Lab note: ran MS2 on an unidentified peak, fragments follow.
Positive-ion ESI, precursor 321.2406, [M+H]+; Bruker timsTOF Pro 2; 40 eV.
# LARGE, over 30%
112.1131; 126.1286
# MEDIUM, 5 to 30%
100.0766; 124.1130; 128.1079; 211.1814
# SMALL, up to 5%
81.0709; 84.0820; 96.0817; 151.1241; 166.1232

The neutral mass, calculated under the [M+H]+ assumption, is 321.2406 - 1.0073 = 320.2333 Da.
A 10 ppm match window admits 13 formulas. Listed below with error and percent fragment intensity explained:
C13H29FN6O2 -0.9 ppm, 98%
C14H33N4O2P -2.5 ppm, 97%
C16H28N6O +2.7 ppm, 98%
Tie-break: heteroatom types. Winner C16H28N6O (+2.7 ppm, RDBE 6); runner-up C13H29FN6O2 needs more element kinds.
Can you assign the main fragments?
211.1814 C12H23N2O+, loss of C4H6N4
128.1079 C7H14NO+, loss of C9H15N5
126.1286 C8H16N+, loss of C8H13N5O
124.1130 C8H14N+, loss of C8H15N5O
112.1131 C7H14N+, loss of C9H15N5O
100.0766 C5H10NO+, loss of C11H19N5; methylene-morpholinium
Give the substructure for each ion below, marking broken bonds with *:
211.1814 *C(C)N1CCCCC1CN1CCOCC1
128.1079 *CC(*)CN1CCOCC1
126.1286 *CC1CCCCN1C(*)C
124.1130 *CC1CCCCN1C(*)C
ID: C1COCCN1CC1CCCCN1C(C)c1nnnn1C1CC1  FORMULA: C16H28N6O
Stereochemistry: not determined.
